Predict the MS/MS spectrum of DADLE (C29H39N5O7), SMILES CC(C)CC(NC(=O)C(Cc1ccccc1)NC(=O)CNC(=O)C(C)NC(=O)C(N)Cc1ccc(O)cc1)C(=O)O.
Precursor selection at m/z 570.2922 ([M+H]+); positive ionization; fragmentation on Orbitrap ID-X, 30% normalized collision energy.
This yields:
86.096 (0.14) | 120.081 (0.68) | 132.102 (0.14) | 136.076 (0.56) | 177.102 (1.00) | 205.097 (0.47) |
207.113 (0.67) | 231.113 (0.03) | 235.108 (0.71) | 247.109 (0.03) | 248.140 (0.04) | 276.135 (0.11) |
279.171 (0.27) | 292.130 (0.71) | 292.168 (0.04) | 309.160 (0.03) | 337.155 (0.05) | 411.203 (0.08)
